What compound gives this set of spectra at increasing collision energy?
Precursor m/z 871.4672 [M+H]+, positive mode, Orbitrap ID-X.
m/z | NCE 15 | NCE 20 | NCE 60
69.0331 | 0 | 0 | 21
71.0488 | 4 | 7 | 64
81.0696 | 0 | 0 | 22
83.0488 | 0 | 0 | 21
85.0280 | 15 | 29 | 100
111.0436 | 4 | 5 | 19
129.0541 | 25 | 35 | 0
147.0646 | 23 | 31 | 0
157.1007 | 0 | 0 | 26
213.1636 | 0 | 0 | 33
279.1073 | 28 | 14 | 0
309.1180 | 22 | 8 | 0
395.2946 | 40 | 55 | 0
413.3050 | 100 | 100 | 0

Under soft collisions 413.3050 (C27H41O3+) leads; under hard collisions 85.0280 (C4H5O2+) leads.
1. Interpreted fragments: 413.3050 C27H41O3+; 395.2946 C27H39O2+; 147.0646 C6H11O4+; 129.0541 C6H9O3+; 111.0436 C6H7O2+; 85.0280 C4H5O2+; 83.0488 C5H7O+; 81.0696 C6H9+
2. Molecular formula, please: C44H70O17
3. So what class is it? Lipids and lipid-like molecules / Steroids and steroid derivatives
4. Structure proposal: C1(C)C2(CCC(C)CO2)OC2CC3C4CC=C5CC(OC6OC(CO)C(OC7OC(CO)C(O)C7O)C(O)C6OC6OC(C)C(O)C(O)C6O)CCC5(C)C4CCC3(C)C21O
5. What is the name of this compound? PolyphyllinH
